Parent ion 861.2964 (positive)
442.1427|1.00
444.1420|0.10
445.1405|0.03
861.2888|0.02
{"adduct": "[2M+Na]+", "formula": "C21H21N7OS", "fragments": "442.1427 C21H21N7NaOS+", "instrument": "Bruker timsTOF Pro 2", "collision_energy": "20 eV", "ccs": "290.7"}
